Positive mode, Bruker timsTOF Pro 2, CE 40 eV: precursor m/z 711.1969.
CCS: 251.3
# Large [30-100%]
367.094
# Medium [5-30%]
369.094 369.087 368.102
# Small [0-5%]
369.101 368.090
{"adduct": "[2M+Na]+", "formula": "C17H17ClN4O2"}
